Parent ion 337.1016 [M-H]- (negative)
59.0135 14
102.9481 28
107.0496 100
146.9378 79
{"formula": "C19H18N2O2S", "smiles": "Cc1ccccc1OCC(=O)NCc1cncc(-c2ccsc2)c1", "instrument": "Orbitrap ID-X", "collision_energy": "NCE 30"}
